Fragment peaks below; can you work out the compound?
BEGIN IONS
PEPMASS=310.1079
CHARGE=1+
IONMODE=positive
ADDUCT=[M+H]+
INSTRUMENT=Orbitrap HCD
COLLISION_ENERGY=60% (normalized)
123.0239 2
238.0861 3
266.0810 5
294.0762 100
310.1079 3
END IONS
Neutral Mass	309.1001
Fragments	294.0762 C17H12NO4+, 266.0810 C16H12NO3+
Formula	C18H15NO4
Rdbe	12
Groups	ester, amide, methoxy, benzene ring, furan
Smiles	COC(=O)c1ccccc1NC(=O)c1oc2ccccc2c1C
